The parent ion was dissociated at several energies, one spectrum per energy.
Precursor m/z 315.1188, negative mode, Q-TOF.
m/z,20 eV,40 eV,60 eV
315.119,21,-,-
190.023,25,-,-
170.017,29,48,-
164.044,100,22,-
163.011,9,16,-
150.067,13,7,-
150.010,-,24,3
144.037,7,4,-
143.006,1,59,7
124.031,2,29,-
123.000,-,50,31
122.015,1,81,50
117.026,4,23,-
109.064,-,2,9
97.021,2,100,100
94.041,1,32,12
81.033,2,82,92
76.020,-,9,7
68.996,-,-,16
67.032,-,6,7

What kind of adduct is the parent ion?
[M-H]-
Main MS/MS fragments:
190.023 C6H3F3N3O-, 170.017 C6H2F2N3O-, 164.044 C5H5F3N3-, 150.067 C7H8N3O-, 150.010 C6HFN3O-, 124.031 C5H3FN3-, 122.015 C5HFN3-, 94.041 C4H4N3-
Give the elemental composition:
C12H15F3N6O
Identify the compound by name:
1-[1-(2,2,2-trifluoroethyl)-1H-pyrazol-4-yl]-3-(1,3,5-trimethyl-1H-pyrazol-4-yl)urea
What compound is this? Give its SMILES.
Cc1nn(C)c(C)c1NC(=O)Nc1cnn(CC(F)(F)F)c1
